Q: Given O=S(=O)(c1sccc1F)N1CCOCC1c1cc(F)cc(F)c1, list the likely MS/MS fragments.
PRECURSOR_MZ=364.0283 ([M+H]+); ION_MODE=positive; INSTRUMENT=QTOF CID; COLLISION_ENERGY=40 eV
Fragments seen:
mz,intensity,formula
88.986,27,
100.985,67,C4H2FS+
116.980,225,
164.948,999,C4H2FO2S2+
166.944,145,
168.061,139,C9H8F2N+
168.066,35,
207.990,114,C6H7FNO2S2+
CCS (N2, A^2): 163.4
